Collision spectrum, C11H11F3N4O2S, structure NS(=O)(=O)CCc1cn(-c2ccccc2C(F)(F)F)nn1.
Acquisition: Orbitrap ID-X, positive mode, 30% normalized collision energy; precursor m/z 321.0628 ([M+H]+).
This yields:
mz 172.0378 | relInt 100
mz 180.9852 | relInt 27
mz 183.0426 | relInt 17
mz 192.0629 | relInt 16
mz 210.0537 | relInt 41
mz 211.0608 | relInt 13
mz 212.0696 | relInt 24
mz 227.0568 | relInt 24
mz 304.0388 | relInt 20
